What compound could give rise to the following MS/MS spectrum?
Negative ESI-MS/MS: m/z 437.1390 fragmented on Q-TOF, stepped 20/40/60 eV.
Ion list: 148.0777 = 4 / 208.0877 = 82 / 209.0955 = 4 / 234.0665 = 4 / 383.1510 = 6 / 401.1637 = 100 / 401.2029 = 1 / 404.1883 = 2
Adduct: [M+Cl]-
Formula: C23H22N4O3
Smiles: C12CCCCC1C(=O)N(CC(=O)Nc1ccccc1-c1nc3ccccc3[nH]1)C2=O
Name: N-[2-(1H-1,3-benzodiazol-2-yl)phenyl]-2-(1,3-dioxo-octahydro-1H-isoindol-2-yl)acetamide
